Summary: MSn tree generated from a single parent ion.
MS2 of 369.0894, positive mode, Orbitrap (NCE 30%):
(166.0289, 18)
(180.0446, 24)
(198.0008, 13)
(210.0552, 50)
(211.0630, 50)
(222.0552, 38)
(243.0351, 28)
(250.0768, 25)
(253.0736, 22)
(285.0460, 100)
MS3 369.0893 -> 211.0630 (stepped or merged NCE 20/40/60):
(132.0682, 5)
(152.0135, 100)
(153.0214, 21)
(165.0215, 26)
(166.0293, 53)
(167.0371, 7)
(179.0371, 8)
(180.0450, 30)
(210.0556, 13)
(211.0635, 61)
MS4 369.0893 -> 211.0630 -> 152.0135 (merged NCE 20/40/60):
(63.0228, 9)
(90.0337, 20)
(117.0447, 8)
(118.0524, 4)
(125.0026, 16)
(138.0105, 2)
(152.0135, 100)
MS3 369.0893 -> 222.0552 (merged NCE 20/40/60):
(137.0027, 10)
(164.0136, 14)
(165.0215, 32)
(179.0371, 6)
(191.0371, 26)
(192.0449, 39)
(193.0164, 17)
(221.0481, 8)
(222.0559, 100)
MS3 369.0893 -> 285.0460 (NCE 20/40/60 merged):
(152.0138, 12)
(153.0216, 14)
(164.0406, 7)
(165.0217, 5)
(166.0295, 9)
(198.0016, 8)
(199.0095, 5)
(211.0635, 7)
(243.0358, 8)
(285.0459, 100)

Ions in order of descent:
C14H18ClN6O2S+ -(C4H6N4OS)-> C10H12ClN2O+
C14H18ClN6O2S+ -(C2H4N4)-> C12H14ClN2O2S+
What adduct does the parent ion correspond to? [M+H]+. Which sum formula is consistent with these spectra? C14H17ClN6O2S. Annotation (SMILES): Cn1nnnc1SCC(=O)Nc1cc(Cl)ccc1N1CCOCC1. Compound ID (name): N-[5-chloro-2-(morpholin-4-yl)phenyl]-2-[(1-methyl-1H-tetrazol-5-yl)sulfanyl]acetamide.
